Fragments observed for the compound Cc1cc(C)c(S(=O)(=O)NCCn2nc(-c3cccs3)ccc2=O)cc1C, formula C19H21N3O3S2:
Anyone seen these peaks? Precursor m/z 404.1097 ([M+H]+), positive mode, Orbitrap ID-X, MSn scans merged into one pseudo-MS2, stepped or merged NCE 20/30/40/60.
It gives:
80.0130	7
80.0494	10
91.0539	12
105.0697	6
119.0852	19
134.0058	9
136.0215	7
139.0575	7
147.0914	5
161.0167	5
167.0524	8
191.0273	5
204.0590	62
205.0430	100
284.0160	16
404.1092	16
